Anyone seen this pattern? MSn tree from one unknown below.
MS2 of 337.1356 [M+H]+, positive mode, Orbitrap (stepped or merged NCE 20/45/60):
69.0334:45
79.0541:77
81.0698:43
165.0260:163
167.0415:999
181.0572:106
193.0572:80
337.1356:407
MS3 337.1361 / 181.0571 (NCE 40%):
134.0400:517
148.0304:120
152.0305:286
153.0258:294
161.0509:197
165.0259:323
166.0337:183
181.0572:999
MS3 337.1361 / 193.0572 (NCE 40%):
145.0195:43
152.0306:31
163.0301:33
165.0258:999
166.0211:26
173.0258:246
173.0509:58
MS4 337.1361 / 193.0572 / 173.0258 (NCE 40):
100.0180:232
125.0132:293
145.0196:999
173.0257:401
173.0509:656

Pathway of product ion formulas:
C17H19F2N2O3+, minus C8H12O3 gives C9H7F2N2+
C17H19F2N2O3+, minus C7H12O3 gives C10H7F2N2+
Formula: C17H18F2N2O3
Smiles: C1(C2CCC(C(=O)O)O2)CCN(c2c(F)cc(C#N)cc2F)CC1
Name: (2R,5S)-5-[1-(4-cyano-2,6-difluorophenyl)piperidin-4-yl]oxolane-2-carboxylic acid
